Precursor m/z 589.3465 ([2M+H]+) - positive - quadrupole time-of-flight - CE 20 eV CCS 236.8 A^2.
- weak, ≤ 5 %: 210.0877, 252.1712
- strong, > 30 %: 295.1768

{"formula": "C14H22N4O3", "fragments": "295.1768 C14H23N4O3+", "smiles": "CC(C)CN1CC(C(=O)N(C)CCc2ncon2)CC1=O"}
